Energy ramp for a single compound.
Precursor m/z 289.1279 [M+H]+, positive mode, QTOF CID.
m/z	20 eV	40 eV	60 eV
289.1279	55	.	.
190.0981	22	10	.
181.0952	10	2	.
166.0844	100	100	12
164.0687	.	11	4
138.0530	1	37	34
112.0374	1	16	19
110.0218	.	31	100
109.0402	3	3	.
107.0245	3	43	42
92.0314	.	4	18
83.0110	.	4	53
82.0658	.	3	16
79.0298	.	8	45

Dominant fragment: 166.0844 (C7H11F3N+) at low energy, 110.0218 (C3H3F3N+) at high energy.
Fragments: 190.0981 C10H12N3O+; 166.0844 C7H11F3N+; 164.0687 C7H9F3N+; 138.0530 C5H7F3N+; 112.0374 C3H5F3N+; 110.0218 C3H3F3N+; 107.0245 C5H3N2O+; 92.0314 C3H4F2N+
Formula: C12H15F3N4O
Smiles: O=C(NC1CCCN(CC(F)(F)F)C1)c1cncnc1
